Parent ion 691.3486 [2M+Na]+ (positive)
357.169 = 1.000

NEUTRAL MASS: 334.1794
FORMULA: C20H22N4O
PRECURSOR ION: C40H44N8NaO2+
FRAGMENTS: 357.169 C20H22N4NaO+
INSTRUMENT: Bruker timsTOF Pro 2
COLLISION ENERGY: 20/40/60 eV combined
CCS: 262.9
